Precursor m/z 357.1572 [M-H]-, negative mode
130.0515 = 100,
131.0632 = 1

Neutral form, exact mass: 358.1641. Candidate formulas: C10H24ClFN8O3 (+0.2 ppm), C18H22N4O4 (+1.0 ppm), C12H27ClN4O6 (+7.2 ppm); 67 CHNOPSFCl formulas within 10 ppm. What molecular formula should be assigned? C18H22N4O4. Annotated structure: O=C(O)C1CN(C(=O)NCc2nccn2CCc2ccccc2)CCO1. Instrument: Bruker timsTOF Pro 2. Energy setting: 60 eV. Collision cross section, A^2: 182.1.
